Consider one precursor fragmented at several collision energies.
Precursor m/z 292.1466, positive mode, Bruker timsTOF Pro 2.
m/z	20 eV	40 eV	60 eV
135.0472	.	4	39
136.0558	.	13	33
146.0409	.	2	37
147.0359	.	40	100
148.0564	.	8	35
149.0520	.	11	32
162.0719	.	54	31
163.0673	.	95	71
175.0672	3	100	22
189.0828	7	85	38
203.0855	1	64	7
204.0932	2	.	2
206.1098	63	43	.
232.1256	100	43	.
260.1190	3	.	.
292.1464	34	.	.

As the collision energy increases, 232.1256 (C13H15FN3+) gives way to 147.0359 (C8H4FN2+) as the dominant ion.
adduct	[M+H]+
fragments	232.1256 C13H15FN3+; 206.1098 C11H13FN3+; 189.0828 C11H10FN2+; 175.0672 C10H8FN2+; 163.0673 C9H8FN2+; 162.0719 C10H9FN+; 149.0520 C8H6FN2+; 148.0564 C9H7FN+
formula	C15H18FN3O2
smiles	COC(C)C(=O)N1CCN(c2cccc(F)c2C#N)CC1
